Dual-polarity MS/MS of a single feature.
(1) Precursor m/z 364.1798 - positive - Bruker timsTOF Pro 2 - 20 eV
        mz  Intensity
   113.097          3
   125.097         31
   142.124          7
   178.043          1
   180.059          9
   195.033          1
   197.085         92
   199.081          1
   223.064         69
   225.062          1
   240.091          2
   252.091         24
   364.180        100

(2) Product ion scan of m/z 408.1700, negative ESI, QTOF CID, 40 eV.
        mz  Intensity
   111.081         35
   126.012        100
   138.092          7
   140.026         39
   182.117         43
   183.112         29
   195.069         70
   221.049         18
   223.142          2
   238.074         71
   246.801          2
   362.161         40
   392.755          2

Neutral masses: 363.1725 from 364.1798 as [M+H]+; 363.1718 from 408.1700 as [M+HCOO]-.
Which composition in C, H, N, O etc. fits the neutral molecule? C19H26ClN3O2
Which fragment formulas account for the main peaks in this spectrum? from the [M+H]+ precursor, 252.091 C12H15ClN3O+; 223.064 C11H12ClN2O+; 197.085 C10H14ClN2+; 180.059 C10H11ClN+; 125.097 C8H13O+
Enter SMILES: C=C(C)C1OCCC1CNC(=O)NC1CCN(c2cccc(Cl)c2)C1
